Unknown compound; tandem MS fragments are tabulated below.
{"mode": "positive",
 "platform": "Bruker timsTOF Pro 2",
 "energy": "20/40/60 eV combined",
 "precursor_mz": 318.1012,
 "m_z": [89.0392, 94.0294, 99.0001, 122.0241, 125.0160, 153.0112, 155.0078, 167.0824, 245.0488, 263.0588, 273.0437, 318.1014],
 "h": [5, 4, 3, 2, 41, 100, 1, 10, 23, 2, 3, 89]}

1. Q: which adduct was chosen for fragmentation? [M+H]+
2. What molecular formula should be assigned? C16H16ClN3O2
3. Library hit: 4-(3-chloro-4-methylbenzamido)-N,N-dimethylpyridine-2-carboxamide
4. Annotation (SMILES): Cc1ccc(C(=O)Nc2ccnc(C(=O)N(C)C)c2)cc1Cl
